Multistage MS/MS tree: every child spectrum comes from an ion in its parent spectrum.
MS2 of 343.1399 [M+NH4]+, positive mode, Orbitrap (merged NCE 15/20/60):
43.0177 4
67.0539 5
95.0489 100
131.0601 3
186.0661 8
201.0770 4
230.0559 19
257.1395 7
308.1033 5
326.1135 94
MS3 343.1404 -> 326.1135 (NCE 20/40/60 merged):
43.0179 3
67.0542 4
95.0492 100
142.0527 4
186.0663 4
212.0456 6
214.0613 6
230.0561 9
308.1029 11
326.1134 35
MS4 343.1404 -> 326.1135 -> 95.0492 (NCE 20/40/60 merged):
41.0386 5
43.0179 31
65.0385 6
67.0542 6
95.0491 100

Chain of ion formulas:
C17H19N4O4+ -(H3N)-> C17H16N3O4+ -(C11H9N3O3)-> C6H7O+
Which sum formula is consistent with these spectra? C17H15N3O4. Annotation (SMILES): Cc1ccc(CC(=O)Nc2cccc(-n3ccc(C(=O)O)n3)c2)o1.
